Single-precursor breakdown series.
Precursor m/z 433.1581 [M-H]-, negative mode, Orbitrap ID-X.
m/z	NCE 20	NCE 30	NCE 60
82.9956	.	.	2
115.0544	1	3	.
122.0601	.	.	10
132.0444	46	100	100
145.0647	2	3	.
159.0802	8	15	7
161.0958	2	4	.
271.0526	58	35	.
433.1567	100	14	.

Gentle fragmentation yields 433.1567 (C25H25N2O3S-) as the main ion, while stronger fragmentation makes 132.0444 (C8H6NO-) the main ion.
For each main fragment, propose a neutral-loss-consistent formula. 159.0802 C11H11O-; 132.0444 C8H6NO-
Suggest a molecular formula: C25H26N2O3S
Suggested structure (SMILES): O=C(Cc1ccc(NC(=O)C2(c3ccccc3)CCOCC2)cc1)NCc1cccs1
